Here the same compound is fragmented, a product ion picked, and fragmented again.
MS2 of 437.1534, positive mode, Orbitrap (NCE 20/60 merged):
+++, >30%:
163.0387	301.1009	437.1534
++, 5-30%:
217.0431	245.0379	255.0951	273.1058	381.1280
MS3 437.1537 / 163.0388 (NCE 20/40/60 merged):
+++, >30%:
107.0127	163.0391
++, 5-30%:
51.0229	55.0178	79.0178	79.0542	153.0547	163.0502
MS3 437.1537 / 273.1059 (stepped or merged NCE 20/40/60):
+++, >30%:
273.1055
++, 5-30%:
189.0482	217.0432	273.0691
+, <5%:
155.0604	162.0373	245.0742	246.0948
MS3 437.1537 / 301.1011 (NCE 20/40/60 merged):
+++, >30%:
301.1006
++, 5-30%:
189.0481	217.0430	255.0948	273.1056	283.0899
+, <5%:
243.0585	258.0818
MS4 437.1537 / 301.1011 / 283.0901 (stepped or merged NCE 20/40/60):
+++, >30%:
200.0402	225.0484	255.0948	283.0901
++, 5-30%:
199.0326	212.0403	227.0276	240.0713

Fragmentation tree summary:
C24H25N2O4S+, minus C15H18N2OS gives C9H7O3+
C24H25N2O4S+, minus C9H8O3 gives C15H17N2OS+
- How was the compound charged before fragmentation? [M+H]+
- Formula: C24H24N2O4S
- Proposed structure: CCc1c2c(nc3sc(C(=O)c4ccc5c(c4)OCCO5)c(N)c13)CC(C)(C)CC2=O
